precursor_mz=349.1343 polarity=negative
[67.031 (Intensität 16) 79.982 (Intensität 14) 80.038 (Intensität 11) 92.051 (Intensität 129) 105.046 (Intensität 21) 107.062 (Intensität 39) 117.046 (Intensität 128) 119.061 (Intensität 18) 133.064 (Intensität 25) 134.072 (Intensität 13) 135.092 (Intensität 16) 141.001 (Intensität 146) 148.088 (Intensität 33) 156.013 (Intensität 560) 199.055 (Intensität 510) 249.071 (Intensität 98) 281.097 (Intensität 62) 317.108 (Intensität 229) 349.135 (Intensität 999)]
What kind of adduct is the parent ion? [M-H]-. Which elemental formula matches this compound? C16H22N4O3S. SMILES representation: n1cc[nH]c1C1CC(OC)CN1CCNS(=O)(=O)c1ccccc1. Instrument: Bruker timsTOF Pro 2. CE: stepped 20/40/60 eV. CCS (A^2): 179.3.
